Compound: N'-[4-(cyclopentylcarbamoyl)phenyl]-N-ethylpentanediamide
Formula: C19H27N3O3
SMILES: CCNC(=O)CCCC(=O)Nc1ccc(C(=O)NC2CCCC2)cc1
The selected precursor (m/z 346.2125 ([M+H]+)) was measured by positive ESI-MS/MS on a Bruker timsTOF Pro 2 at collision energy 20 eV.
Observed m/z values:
# over 30%
142.087 [C7H12NO2+]
# 5 to 30%
114.092 [C6H12NO+] 205.134 [C12H17N2O+] 261.125 [C14H17N2O3+] 301.156 [C17H21N2O3+]
# up to 5%
346.214 [C19H28N3O3+]
CCS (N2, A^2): 202.0
